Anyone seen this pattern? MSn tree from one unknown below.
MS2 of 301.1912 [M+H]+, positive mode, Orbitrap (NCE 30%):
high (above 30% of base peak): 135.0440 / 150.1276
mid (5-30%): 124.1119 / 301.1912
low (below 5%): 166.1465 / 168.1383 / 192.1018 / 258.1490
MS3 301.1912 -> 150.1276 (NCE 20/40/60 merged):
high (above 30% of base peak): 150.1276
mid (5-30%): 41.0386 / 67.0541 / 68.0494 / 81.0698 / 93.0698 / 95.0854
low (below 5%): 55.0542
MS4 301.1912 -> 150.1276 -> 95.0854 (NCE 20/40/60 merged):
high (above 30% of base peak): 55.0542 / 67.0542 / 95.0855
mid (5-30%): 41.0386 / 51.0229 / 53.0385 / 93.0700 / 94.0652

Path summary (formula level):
C18H25N2O2+ -(C8H9NO2)-> C10H16N+ -(C3H5N)-> C7H11+
Which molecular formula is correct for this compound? C18H24N2O2
SMILES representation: COc1ccccc1C(=O)N1CC(N2CC3CCCC3C2)C1
